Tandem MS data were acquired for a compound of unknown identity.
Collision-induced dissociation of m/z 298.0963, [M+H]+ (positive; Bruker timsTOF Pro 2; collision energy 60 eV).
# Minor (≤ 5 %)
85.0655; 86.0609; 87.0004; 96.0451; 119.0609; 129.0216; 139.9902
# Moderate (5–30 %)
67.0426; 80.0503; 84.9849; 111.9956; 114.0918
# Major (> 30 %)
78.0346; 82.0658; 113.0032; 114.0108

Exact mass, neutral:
297.0880
What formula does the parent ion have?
C13H17ClN3O3+
Can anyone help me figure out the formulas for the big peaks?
114.0918 C6H12NO+; 114.0108 C5H5ClN+; 111.9956 C5H3ClN+; 82.0658 C5H8N+; 78.0346 C5H4N+
Fragment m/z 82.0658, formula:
C5H8N+
The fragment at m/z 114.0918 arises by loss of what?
C7H5ClN2O2
Molecular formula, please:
C13H16ClN3O3
Index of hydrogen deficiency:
7
Moieties:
amide; methoxy; pyridine; pyrrolidine; aryl chloride
2D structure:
COCC1(C(N)=O)CCCN1C(=O)c1ccncc1Cl
